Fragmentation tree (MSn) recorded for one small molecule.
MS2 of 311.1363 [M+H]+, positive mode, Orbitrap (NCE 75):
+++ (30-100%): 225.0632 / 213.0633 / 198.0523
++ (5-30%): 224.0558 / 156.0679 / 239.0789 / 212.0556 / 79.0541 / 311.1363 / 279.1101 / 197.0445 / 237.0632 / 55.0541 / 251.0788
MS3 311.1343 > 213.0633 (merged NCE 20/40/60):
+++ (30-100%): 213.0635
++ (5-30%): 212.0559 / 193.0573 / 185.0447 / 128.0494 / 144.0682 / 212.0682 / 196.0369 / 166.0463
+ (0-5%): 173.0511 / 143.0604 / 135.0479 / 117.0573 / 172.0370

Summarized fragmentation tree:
C16H18F3N2O+ -(C6H10O)-> C10H8F3N2+
Formula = C16H17F3N2O
Smiles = OCC1CCCN(c2ccnc3cc(C(F)(F)F)ccc23)C1
Name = {1-[7-(trifluoromethyl)quinolin-4-yl]piperidin-3-yl}methanol
